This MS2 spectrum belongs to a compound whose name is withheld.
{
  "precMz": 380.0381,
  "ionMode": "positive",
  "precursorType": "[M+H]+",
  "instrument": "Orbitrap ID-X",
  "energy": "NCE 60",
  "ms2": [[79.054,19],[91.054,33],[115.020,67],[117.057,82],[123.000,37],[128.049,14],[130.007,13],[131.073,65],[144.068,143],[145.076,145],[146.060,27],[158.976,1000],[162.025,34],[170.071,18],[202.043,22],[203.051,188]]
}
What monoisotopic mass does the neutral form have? 379.0313
Top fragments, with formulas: 203.051 C10H9N3S+; 158.976 C7H5Cl2+; 123.000 C7H4Cl+; 115.020 C3H5N3S+; 91.054 C7H7+
Neutral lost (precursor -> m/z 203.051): C7H7Cl2O
What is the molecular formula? C17H15Cl2N3OS
Groups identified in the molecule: alcohol; thioether; benzene ring; aryl chloride
Structure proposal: Cn1c(SCc2c(Cl)cccc2Cl)nnc1C(O)c1ccccc1
